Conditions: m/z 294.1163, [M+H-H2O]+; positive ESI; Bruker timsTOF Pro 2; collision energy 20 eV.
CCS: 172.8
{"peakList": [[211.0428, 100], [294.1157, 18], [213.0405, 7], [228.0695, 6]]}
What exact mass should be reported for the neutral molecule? 311.1191. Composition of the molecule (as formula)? C15H21NO4S. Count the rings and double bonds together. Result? 6. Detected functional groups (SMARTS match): amide; sulfone; alcohol; benzene ring. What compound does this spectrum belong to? 4-ethyl-3-methanesulfonyl-N-[(1r,3s)-3-hydroxy-3-methylcyclobutyl]benzamide. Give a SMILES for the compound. CCc1ccc(C(=O)NC2CC(C)(O)C2)cc1S(C)(=O)=O.
